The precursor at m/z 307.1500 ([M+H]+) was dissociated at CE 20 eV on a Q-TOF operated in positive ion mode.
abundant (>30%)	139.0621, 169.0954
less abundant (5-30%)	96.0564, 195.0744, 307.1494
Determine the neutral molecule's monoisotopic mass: 306.1416
Assigned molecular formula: C11H17F3N6O
Report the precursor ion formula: C11H18F3N6O+
Anyone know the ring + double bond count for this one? 5
Q: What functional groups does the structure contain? tertiary amine; urea; piperazine; trifluoromethyl
Identify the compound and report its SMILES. C(N1CCN(C(=O)NCc2ncn(C)n2)CC1)C(F)(F)F
